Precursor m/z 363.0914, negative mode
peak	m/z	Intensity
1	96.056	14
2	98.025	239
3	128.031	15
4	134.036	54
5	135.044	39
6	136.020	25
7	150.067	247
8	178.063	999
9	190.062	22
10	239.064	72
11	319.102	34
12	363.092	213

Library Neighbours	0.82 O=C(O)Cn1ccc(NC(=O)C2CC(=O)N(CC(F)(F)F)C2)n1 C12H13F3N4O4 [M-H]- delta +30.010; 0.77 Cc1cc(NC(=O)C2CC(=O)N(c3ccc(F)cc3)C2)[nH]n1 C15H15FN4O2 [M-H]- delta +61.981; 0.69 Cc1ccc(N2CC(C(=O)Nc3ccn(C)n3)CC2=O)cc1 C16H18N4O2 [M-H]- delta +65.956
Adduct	[M-H]-
Candidate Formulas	C16H14F2N4O4 (+1.0 ppm), C13H19Cl2FN6O (+1.5 ppm), C15H18F2O8 (+4.7 ppm), C8H22Cl2N8O2S (+6.4 ppm), C11H25O9PS (+8.2 ppm); 129 CHNOPSFCl formulas within 10 ppm
Formula	C16H14F2N4O4
Fragments	239.064 C11H9F2N2O2-, 178.063 C8H8N3O2-, 150.067 C7H8N3O-, 134.036 C6H4N3O-, 98.025 C4H4NO2-
Groups	carboxylic acid, amide, lactam, benzene ring, pyrazole, aryl fluoride
Smiles	O=C(O)Cn1ccc(NC(=O)C2CC(=O)N(c3ccc(F)cc3F)C2)n1
Instrument	Bruker timsTOF Pro 2
Collision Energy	stepped 20/40/60 eV
Ccs	177.8
